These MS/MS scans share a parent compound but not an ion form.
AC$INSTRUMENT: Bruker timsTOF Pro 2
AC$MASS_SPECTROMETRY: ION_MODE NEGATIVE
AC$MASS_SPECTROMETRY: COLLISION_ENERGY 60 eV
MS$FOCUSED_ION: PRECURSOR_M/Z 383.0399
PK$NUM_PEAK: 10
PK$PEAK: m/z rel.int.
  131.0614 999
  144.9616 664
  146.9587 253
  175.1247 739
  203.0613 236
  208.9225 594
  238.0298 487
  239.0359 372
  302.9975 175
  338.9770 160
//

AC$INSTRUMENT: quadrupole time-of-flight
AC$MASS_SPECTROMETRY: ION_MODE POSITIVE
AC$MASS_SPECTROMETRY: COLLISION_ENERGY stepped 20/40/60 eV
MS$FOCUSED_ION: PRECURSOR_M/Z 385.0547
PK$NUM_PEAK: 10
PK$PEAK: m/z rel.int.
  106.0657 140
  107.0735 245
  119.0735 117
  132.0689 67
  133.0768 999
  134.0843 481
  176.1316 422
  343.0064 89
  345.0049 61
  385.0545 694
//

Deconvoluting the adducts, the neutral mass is 384.0472 from 383.0399 as [M-H]-; 384.0474 from 385.0547 as [M+H]+.
Q: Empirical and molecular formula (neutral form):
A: C17H18Cl2N2O2S
Q: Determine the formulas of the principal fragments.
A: from the [M-H]- precursor, 338.9770 C14H9Cl2N2O2S-; 208.9225 C6H3Cl2O2S-; 175.1247 C11H15N2-; 144.9616 C6H3Cl2-; 131.0614 C8H7N2-
Q: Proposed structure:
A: c1(NS(=O)(=O)c2ccc(Cl)cc2Cl)cccc2c1CN(C(C)C)C2
